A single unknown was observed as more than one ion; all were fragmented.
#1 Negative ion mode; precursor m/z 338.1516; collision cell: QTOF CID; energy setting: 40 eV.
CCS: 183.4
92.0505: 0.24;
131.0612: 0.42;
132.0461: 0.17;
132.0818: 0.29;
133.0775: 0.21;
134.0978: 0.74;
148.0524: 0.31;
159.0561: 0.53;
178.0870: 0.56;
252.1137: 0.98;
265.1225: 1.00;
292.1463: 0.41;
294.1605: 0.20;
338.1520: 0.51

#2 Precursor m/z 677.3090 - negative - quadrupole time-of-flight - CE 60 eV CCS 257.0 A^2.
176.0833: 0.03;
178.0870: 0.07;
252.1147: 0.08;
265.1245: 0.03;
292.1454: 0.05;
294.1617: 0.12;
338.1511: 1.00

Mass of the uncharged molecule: 339.1589 from 338.1516 as [M-H]-; 339.1581 from 677.3090 as [2M-H]-.
1. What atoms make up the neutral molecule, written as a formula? C19H21N3O3
2. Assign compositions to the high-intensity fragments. from the [M-H]- precursor, 252.1137 C15H14N3O-; 178.0870 C10H12NO2-; 159.0561 C9H7N2O-; 134.0978 C9H12N-; 131.0612 C8H7N2-
3. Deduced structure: CC(Cc1ccc(NC(=O)C2CCc3ncncc3C2)cc1)C(=O)O
